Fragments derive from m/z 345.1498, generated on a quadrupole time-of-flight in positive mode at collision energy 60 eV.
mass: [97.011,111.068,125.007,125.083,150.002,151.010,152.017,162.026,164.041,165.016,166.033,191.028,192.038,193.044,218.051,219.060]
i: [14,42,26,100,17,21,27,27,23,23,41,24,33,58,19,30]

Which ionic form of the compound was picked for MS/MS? [M+H]+
Provide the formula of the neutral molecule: C16H20N6OS
Inferred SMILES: c1cc(OCC)cc2sc(N3CCN(c4nncn4C)CC3)nc12
